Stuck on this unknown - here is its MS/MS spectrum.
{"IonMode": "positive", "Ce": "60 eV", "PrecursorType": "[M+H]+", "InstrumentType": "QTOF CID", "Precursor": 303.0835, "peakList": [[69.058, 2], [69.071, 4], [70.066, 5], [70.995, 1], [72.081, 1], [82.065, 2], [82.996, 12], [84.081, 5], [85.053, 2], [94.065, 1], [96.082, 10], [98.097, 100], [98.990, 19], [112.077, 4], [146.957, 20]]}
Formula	C12H18N2O3S2
Groups	amide, sulfonamide, piperidine, thiophene
Smiles	CC(=O)N1CCC(CNS(=O)(=O)c2cccs2)CC1
